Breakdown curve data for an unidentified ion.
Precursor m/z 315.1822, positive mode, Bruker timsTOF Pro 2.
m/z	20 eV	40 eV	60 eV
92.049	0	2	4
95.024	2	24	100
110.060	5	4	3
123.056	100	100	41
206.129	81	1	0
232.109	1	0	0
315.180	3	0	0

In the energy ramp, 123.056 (C6H7N2O+) starts as the base peak and 95.024 (C4H3N2O+) ends as it.
Question: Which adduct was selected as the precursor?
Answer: [M+H]+
Question: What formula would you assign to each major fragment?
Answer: 206.129 C11H16N3O+; 123.056 C6H7N2O+; 95.024 C4H3N2O+
Question: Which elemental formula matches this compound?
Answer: C17H22N4O2
Question: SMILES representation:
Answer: CCn1cc(C(=O)N2CCC(Oc3cccc(C)n3)CC2)cn1
Question: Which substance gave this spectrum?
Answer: 2-{[1-(1-ethyl-1H-pyrazole-4-carbonyl)piperidin-4-yl]oxy}-6-methylpyridine
